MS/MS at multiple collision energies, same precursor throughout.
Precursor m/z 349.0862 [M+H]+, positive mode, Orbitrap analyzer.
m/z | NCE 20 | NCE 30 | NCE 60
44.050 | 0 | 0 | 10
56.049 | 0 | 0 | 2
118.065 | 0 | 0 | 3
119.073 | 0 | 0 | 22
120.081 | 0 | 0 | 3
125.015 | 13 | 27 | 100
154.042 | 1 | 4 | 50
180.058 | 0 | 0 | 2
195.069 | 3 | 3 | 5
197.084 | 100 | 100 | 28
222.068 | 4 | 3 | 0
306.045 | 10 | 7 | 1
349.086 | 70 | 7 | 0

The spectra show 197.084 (C10H14ClN2+) as the strongest signal at low energy, with 125.015 (C7H6Cl+) taking its place at high energy.
- List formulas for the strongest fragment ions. 197.084 C10H14ClN2+, 154.042 C8H9ClN+, 125.015 C7H6Cl+, 119.073 C8H9N+
- Give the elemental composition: C18H18Cl2N2O
- Structure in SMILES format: O=C(Cc1ccc(Cl)cc1)N1CCN(c2ccc(Cl)cc2)CC1
